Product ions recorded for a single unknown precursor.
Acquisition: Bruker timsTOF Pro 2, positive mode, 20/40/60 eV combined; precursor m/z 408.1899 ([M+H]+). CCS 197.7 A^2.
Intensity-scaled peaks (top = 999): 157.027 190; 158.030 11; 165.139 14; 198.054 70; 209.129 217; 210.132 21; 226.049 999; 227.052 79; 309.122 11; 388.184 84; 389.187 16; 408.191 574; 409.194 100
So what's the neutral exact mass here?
407.1821
Report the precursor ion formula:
C21H25F3N3O2+
Top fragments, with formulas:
388.184 C21H24F2N3O2+, 226.049 C11H7F3NO+, 209.129 C11H17N2O2+, 198.054 C10H7F3N+
Peak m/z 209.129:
C11H17N2O2+
NEUTRAL_LOSSES:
FH (hydrogen fluoride) to 388.184
What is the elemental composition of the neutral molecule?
C21H24F3N3O2
Double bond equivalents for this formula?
10
Functional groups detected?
amide, lactam, benzene ring, indole, piperidine, trifluoromethyl
Predicted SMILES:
Cn1c(C(=O)N2CCCC(N3CCCCC3=O)C2)cc2cc(C(F)(F)F)ccc21
What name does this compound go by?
1'-[1-methyl-5-(trifluoromethyl)-1H-indole-2-carbonyl]-[1,3'-bipiperidin]-2-one
